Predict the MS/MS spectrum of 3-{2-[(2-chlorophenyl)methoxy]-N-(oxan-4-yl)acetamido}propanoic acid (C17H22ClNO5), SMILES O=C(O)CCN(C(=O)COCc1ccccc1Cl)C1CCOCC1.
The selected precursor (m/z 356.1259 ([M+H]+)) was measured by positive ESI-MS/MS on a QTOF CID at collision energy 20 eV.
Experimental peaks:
Big peaks, 30-100%	125.016
Mid-size peaks, 5-30%	130.050, 214.108, 272.070, 356.127
Small peaks, 0-5%	254.058
